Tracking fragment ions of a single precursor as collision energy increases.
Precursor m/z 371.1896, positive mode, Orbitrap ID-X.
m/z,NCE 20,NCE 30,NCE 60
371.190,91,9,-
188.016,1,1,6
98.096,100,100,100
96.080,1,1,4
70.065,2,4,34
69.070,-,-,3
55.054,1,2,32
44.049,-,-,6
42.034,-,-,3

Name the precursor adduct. [M+H]+
Neutral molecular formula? C20H26N4OS
Structure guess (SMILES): CN1CCC(N2CCN(C(=O)c3ccc(-c4cccs4)nc3)CC2)CC1
Name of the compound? 1-(1-METHYLPIPERIDIN-4-YL)-4-[6-(THIOPHEN-2-YL)PYRIDINE-3-CARBONYL]PIPERAZINE
